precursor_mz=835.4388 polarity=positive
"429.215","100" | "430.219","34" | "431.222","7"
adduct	[2M+Na]+
neutral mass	406.2256
formula	C25H30N2O3
fragments	429.215 C25H30N2NaO3+
rdbe	12
instrument	Bruker timsTOF Pro 2
collision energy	40 eV
ccs	294.8
